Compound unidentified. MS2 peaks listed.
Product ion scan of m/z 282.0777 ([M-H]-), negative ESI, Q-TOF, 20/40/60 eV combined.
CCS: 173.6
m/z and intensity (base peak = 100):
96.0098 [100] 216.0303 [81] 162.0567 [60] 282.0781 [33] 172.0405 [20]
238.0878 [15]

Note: [M-H]- assumed; M = 282.0777 + 1.0073 = 283.0850 Da.
Against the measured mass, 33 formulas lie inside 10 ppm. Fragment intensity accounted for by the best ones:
C9H13N7O2S -0.6 ppm, 100%
C8H15ClFN5O3 +0.8 ppm, 100%
C16H13NO4 +1.8 ppm, 100%
C11H14ClN5O2 +4.9 ppm, 100%
C10H14N5O3P +5.5 ppm, 100%
Fragment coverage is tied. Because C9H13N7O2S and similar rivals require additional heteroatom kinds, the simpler C16H13NO4 is chosen (+1.8 ppm; RDBE 11).
Product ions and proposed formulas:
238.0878 C15H12NO2-, loss of carbon dioxide (CO2)
216.0303 C11H6NO4-, loss of C5H6
172.0405 C10H6NO2-, loss of C6H6O2
162.0567 C9H8NO2-, loss of C7H4O2
96.0098 C4H2NO2-, loss of C12H10O2
Substructure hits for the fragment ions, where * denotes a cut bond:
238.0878 *c1cccc(N2C(=O)C3C4C=CC(C4)C3C2=O)c1
216.0303 *C1C(=O)N(c2cccc(C(=O)O)c2)C(=O)C1*
162.0567 *N1C(=O)C2C3C=CC(C3)C2C1=O
Compound: c1c(C(=O)O)cccc1N1C(=O)C2C3C=CC(C3)C2C1=O; Formula: C16H13NO4
